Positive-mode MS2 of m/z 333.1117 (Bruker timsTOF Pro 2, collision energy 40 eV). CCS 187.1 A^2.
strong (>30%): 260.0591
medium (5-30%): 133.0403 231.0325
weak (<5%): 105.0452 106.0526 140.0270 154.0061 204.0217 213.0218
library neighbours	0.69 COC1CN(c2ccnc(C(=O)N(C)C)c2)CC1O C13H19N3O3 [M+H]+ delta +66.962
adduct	[M+H]+
formula	C16H17ClN4O2
fragments	260.0591 C13H11ClN3O+, 231.0325 C12H8ClN2O+, 133.0403 C7H5N2O+
rdbe	10
groups	amide, benzene ring, pyridine, aryl chloride
smiles	c1(C(=O)Nc2cccc(Cl)c2)ccc(NCC(=O)NCC)nc1
name	N-(3-chlorophenyl)-6-{[(ethylcarbamoyl)methyl]amino}pyridine-3-carboxamide
